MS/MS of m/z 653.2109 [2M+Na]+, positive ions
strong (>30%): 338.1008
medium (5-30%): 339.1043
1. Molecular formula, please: C17H17NO5
2. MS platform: Bruker timsTOF Pro 2
3. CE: 20 eV
4. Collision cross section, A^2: 243.2
